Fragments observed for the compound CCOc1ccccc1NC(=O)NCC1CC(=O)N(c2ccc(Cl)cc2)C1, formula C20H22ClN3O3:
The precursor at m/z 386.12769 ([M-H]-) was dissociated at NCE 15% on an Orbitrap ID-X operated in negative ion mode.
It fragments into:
41.99807  0.09 = CNO-
108.04516  0.09 = C6H6NO-
136.07646  0.10 = C8H10NO-
223.06450  1.00 = C11H12ClN2O-
249.04362  0.07 = C12H10ClN2O2-
